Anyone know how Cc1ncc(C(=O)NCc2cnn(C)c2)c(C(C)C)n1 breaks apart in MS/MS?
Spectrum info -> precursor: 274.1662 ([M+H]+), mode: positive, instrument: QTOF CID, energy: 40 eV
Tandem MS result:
94.0659 [13] / 95.0609 [100] / 96.0817 [2] / 122.0611 [3] / 163.0871 [13]
180.1135 [4]
